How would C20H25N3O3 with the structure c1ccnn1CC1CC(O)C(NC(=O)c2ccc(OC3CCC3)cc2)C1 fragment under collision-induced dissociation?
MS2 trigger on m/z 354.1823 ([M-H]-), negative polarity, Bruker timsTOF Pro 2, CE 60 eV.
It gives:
- Strong [>30%]: 118.030 93.035 92.028 67.031
- Medium [5-30%]: 162.056 132.045 120.021 119.050
Collision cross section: 199.3
